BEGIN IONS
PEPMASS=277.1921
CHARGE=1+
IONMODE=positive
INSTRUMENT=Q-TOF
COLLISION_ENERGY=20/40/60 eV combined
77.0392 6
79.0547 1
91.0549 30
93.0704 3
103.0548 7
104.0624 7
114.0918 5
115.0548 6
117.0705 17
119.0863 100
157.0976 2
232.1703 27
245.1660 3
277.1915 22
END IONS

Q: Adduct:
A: [M+H]+
Q: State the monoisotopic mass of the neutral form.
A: 276.1838
Q: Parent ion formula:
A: C16H25N2O2+
Q: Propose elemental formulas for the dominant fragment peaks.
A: 232.1703 C15H22NO+; 119.0863 C9H11+; 117.0705 C9H9+; 115.0548 C9H7+; 104.0624 C8H8+; 103.0548 C8H7+; 91.0549 C7H7+; 77.0392 C6H5+
Q: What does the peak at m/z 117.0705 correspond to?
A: C9H9+
Q: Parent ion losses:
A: CH3NO (formamide (or NH3 + CO)) to 232.1703
Q: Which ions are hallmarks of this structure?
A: 91.0549 = benzyl/tropylium; 77.0392 = phenyl
Q: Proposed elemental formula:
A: C16H24N2O2
Q: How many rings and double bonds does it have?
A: 6
Q: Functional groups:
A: amide, methoxy, tertiary amine, benzene ring, pyrrolidine
Q: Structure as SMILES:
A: O=C(N)C1(COC)CCCN1Cc1ccccc1CC
Q: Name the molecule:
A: 1-[(2-ethylphenyl)methyl]-2-(methoxymethyl)pyrrolidine-2-carboxamide
